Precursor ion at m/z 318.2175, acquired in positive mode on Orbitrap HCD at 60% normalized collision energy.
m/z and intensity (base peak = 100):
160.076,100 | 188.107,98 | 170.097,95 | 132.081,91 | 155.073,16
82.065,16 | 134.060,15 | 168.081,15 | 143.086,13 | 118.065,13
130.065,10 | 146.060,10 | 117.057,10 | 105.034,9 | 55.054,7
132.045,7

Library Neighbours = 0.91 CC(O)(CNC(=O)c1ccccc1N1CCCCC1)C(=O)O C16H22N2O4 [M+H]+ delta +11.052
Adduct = [M+H]+
Formula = C18H27N3O2
Precursor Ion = C18H28N3O2+
Fragments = 188.107 C12H14NO+, 170.097 C12H12N+, 160.076 C10H10NO+
Smiles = CN1CCOC(CNC(=O)c2ccccc2N2CCCCC2)C1
